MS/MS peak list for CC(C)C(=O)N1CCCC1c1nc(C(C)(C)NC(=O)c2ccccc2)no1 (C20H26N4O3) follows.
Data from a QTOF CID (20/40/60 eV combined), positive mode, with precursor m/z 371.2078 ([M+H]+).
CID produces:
|mz|relative abundance (%)|assignment|
|---:|---:|---:|
|70.067|7|C4H8N+|
|77.040|18|C6H5+|
|105.035|100|C7H5O+|
|140.108|6|C8H14NO+|
|162.092|33|C10H12NO+|
|180.114|4|C9H14N3O+|
|232.109|5|C12H14N3O2+|
|250.156|16|C13H20N3O2+|
|301.167|2|C16H21N4O2+|
|371.209|20|C20H27N4O3+|
Ion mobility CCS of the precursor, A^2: 189.0
